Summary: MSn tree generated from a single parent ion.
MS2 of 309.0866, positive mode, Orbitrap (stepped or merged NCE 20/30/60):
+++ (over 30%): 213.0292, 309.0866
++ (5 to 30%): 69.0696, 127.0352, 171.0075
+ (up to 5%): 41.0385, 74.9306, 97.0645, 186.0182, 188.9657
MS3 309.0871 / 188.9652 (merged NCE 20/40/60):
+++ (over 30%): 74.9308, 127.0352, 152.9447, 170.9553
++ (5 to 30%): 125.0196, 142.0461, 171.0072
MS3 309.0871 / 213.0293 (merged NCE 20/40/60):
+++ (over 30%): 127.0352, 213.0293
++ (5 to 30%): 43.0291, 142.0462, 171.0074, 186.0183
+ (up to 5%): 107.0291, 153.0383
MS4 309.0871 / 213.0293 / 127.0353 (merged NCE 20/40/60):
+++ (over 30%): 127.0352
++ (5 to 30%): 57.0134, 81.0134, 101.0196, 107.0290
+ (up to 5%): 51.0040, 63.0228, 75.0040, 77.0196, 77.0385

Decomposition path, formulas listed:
C15H15F2N2OS+, minus C6H8O gives C9H7F2N2S+
adduct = [M+H]+
formula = C15H14F2N2OS
smiles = O=C(Nc1nc(-c2ccc(F)cc2F)cs1)C1CCCC1
